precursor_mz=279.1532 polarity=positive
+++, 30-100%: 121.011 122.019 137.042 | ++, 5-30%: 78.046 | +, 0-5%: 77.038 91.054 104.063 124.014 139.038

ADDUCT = [M+H]+
CANDIDATE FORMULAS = C15H22N2OS (+2.3 ppm), C10H17F3N6 (-2.7 ppm), C14H24ClFO2 (+3.7 ppm), C12H20F2N2O3 (+6.2 ppm), C8H19FN8S (+7.8 ppm); 18 CHNOPSFCl formulas within 10 ppm
FORMULA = C15H22N2OS
NAME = N-cyclopropyl-3-[methyl({[4-(methylsulfanyl)phenyl]methyl})amino]propanamide
SMILES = CSc1ccc(CN(C)CCC(=O)NC2CC2)cc1
INSTRUMENT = Bruker timsTOF Pro 2
COLLISION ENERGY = 60 eV
CCS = 169.9
